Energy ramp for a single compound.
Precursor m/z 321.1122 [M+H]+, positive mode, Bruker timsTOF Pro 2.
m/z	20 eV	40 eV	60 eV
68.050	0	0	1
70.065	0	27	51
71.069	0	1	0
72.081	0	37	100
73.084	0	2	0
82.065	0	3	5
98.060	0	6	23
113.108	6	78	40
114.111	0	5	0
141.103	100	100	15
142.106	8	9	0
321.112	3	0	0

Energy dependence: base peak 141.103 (C7H13N2O+) at low CE -> 72.081 (C4H10N+) at high CE.
FORMULA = C15H17ClN4O2
SMILES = CN1CCC(N(C)Cc2nc(-c3cccc(Cl)c3)no2)C1=O
